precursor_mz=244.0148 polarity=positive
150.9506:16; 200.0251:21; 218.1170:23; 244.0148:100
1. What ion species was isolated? [M+Na]+
2. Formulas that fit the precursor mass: C6H11ClF3NS (+1.3 ppm), C9H7N3O2S (-1.4 ppm), C9H4F5N (-3.7 ppm); 8 CHNOPSFCl formulas within 5 ppm
3. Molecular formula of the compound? C9H7N3O2S
4. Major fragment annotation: 200.0251 C8H7N3NaS+
5. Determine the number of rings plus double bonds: 8
6. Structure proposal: O=C(O)c1csc(Nc2ccccn2)n1
7. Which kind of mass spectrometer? Orbitrap ID-X
8. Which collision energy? stepped or merged NCE 20/30/60
